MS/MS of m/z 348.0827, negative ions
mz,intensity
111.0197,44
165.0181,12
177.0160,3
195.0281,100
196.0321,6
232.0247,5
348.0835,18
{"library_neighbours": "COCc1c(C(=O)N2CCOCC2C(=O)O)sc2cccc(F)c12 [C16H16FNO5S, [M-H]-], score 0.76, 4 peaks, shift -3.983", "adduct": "[M-H]-", "candidate_formulas": "C16H16FN3O3S (+1.0 ppm), C12H16FN3O8 (-6.2 ppm), C21H16ClNO2 (+8.7 ppm); 97 CHNOPSFCl formulas within 10 ppm", "formula": "C16H16FN3O3S", "smiles": "COCc1c(C(=O)NC(C)c2nc(C)no2)sc2cccc(F)c12", "instrument": "Bruker timsTOF Pro 2", "collision_energy": "20 eV", "ccs": "182.3"}
